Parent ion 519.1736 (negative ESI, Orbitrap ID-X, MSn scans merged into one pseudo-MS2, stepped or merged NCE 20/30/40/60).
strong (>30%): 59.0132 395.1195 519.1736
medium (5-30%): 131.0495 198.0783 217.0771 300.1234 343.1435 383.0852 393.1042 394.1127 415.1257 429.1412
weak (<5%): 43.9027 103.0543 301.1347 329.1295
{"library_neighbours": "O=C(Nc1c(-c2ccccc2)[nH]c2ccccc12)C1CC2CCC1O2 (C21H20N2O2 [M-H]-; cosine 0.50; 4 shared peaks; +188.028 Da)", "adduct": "[M-H]-", "candidate_formulas": "C24H27ClF2N6O3 (+1.4 ppm), C26H27F3N2O6 (-2.4 ppm), C15H32ClF2N10O2PS (-3.0 ppm), C28H31ClF2O5 (-3.7 ppm); 220 CHNOPSFCl formulas within 5 ppm", "formula": "C26H27F3N2O6", "class": "Indoles and derivatives / N-alkylindoles", "smiles": "C(O)(CO)Cn1c(C(C)(C)CO)cc2cc(NC(=O)C3(c4ccc5c(c4)OC(F)(F)O5)CC3)c(F)cc21", "name": "Tezacaftor"}
